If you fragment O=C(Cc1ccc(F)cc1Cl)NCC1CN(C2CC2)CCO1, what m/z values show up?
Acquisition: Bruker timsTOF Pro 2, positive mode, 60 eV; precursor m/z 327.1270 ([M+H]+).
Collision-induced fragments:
intense: [143.0064]
moderate: [107.0298]
faint: [77.0393,79.0548,85.0527,94.0660,108.0370,116.9906]
